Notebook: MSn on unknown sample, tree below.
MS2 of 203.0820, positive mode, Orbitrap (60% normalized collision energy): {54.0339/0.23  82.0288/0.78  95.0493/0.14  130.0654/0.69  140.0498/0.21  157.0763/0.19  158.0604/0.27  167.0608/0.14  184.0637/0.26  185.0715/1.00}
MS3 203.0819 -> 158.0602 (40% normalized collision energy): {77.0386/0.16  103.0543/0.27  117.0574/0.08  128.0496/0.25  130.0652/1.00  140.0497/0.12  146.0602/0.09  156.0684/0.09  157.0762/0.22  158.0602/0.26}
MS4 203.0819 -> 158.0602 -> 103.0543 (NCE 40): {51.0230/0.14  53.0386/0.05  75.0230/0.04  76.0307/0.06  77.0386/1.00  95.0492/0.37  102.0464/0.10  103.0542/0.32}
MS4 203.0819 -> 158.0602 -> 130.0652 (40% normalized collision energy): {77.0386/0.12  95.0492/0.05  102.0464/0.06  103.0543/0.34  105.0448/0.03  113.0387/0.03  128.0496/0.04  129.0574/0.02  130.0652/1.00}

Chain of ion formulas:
C11H11N2O2+ -(CH3NO)-> C10H8NO+ -(C2HNO)-> C8H7+
C11H11N2O2+ -(CH3NO)-> C10H8NO+ -(CO)-> C9H8N+
adduct: [M+H]+
formula: C11H10N2O2
class: Diazanaphthalenes / Benzodiazines
np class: Alkaloids / Anthranilic acid alkaloids
smiles: O=c1c2ccccc2nc2n1CCC2O
name: Vasicinone
reported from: Justicia adhatoda, Peganum harmala, Peganum nigellastrum and others
